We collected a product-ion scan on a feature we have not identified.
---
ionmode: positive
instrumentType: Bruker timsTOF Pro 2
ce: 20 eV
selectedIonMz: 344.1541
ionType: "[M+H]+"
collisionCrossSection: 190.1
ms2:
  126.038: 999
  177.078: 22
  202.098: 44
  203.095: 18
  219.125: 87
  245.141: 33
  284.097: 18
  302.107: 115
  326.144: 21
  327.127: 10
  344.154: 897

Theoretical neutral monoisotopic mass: 343.1467. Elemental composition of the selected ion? C17H22N5OS+. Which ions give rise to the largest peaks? 302.107 C14H16N5OS+; 245.141 C13H17N4O+; 219.125 C11H15N4O+; 202.098 C11H12N3O+; 126.038 C6H8NS+. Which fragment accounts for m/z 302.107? C14H16N5OS+. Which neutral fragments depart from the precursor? C3H6 (propene) to 302.107. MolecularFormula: C17H21N5OS. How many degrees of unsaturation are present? 10. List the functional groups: amide; pyridine; pyrazole; thiazole. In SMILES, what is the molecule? c1(C(C)NC(=O)c2cc(C)nc3c2cnn3C(C)C)ncc(C)s1.
